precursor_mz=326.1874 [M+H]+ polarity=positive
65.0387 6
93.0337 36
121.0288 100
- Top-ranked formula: C19H23N3O2
- Calculated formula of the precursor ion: C19H24N3O2+
- The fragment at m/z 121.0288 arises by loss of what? C12H19N3
- Predicted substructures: amide; benzene ring; piperidine; pyrazole
- Which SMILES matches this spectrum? O=C(c1ccc(OCC2CC2)cc1)N1CCCC(c2ccn[nH]2)C1
- Name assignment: 1-[4-(cyclopropylmethoxy)benzoyl]-3-(1H-pyrazol-5-yl)piperidine
- Instrument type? Bruker timsTOF Pro 2
- Collision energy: 60 eV
- Collision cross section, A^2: 184.2
